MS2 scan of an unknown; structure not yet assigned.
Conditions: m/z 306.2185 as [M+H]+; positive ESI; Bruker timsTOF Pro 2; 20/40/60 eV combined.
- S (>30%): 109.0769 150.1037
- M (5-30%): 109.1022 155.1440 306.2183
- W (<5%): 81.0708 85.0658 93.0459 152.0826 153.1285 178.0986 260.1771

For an [M+H]+ ion, the uncharged species has mass 306.2185 - 1.0073 = 305.2112 Da.
Candidates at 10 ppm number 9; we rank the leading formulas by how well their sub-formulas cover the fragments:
C17H27N3O2 +2.9 ppm, 100%
C15H32NO3P -2.5 ppm, 99%
C10H27N9S +0.7 ppm, 62%
C10H24FN9O +8.0 ppm, 62%
Coverage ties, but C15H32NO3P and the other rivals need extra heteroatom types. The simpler C17H27N3O2 is right (+2.9 ppm; RDBE 6).
The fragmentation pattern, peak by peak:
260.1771 C15H22N3O+, loss of ethanol (C2H6O)
155.1440 C10H19O+, loss of C7H9N3O
150.1037 C8H12N3+, loss of C9H16O2
109.1022 C8H13+, loss of C9H15N3O2
Substructures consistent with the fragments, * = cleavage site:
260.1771 *C1CC(N(C)C(=O)c2ccnc(C)n2)C1(CC)CC
155.1440 *C1CC(OCC)C1(CC)CC
109.1022 *C1CC(*)C1(CC)CC
All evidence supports C17H27N3O2 with the connectivity CCOC1CC(N(C)C(=O)c2ccnc(C)n2)C1(CC)CC.
